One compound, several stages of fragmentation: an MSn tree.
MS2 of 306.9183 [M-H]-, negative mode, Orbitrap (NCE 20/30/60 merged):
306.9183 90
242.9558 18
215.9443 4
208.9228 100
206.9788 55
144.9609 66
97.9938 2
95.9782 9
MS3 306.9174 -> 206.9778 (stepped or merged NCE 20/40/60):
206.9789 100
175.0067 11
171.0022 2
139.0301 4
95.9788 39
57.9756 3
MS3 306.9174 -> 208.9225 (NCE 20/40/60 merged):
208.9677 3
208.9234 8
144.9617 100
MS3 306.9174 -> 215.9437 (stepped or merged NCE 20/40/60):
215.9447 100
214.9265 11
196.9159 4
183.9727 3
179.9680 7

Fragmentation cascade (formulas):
C9H5Cl2N2O2S2- -(C3H2N2S)-> C6H3Cl2O2S-
Neutral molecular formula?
C9H6Cl2N2O2S2
Candidate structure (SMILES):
S(=O)(=O)(Nc1nccs1)c1cc(Cl)ccc1Cl
